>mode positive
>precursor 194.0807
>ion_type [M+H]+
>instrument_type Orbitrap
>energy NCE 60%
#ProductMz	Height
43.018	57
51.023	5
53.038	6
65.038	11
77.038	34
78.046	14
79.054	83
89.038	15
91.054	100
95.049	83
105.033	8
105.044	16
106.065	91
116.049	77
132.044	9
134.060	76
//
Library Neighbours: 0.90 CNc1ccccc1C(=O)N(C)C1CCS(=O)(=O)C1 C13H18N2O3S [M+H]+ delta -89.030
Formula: C10H11NO3
Fragments: 106.065 C7H8N+; 95.049 C6H7O+; 91.054 C7H7+
Diagnostic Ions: 105.033 = benzoyl, 77.038 = phenyl
Smiles: CC(=O)N(C)c1ccccc1C(=O)O
